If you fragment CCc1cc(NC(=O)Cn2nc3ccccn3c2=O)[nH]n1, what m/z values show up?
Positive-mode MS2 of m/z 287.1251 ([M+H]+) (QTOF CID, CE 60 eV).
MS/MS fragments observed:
m/z, RA, assignment
78.0343, 999, C5H4N+
84.0565, 56, C3H6N3+
92.0374, 277, C5H4N2+
94.0395, 92, C4H4N3+
105.0443, 71, 
110.0357, 148, C4H4N3O+
112.0875, 57, C5H10N3+
120.0327, 152, 
120.0571, 57, C6H6N3+
122.0719, 262, C6H8N3+
138.0662, 54, C6H8N3O+
148.0519, 62, C7H6N3O+
Collision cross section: 168.3
